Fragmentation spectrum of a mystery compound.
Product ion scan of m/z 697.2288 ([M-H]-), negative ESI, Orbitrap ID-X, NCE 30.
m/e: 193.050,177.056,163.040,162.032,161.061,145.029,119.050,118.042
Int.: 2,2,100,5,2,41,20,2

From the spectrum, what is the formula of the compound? C39H38O12. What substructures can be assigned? ester, phenol, alcohol, methoxy, benzene ring. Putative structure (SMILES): COc1cc(C(O)C(COC(=O)C=Cc2ccc(O)cc2)Oc2c(OC)cc(C=CCOC(=O)C=Cc3ccc(O)cc3)cc2OC)ccc1O. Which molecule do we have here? Dadahol A. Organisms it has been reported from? Artocarpus lacucha, Artocarpus dadah.
